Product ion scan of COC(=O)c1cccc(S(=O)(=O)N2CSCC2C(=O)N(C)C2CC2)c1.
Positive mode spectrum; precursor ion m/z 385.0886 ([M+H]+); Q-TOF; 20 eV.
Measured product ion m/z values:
# Tall (above 30% of base peak)
286.0208 / 385.0892
# Medium (5-30%)
72.0812 / 86.0060 / 87.0137 / 199.0060 / 288.0170
# Short (below 5%)
158.0638
CCS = 180.8
